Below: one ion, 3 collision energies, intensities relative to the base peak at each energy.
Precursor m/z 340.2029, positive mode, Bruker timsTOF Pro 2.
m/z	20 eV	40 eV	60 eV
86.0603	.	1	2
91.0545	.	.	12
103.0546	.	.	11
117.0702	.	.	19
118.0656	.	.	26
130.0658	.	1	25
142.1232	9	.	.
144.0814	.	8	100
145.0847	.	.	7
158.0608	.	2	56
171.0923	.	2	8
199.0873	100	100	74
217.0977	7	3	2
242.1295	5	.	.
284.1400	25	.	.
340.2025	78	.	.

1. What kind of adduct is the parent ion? [M+H]+
2. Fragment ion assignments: 284.1400 C16H18N3O2+; 199.0873 C12H11N2O+; 118.0656 C8H8N+; 91.0545 C7H7+
3. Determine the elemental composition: C20H25N3O2
4. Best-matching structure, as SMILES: [nH]1c(-c2cccc(C)c2)nc(C(=O)N2CCOCC2CC2CC2)c1C
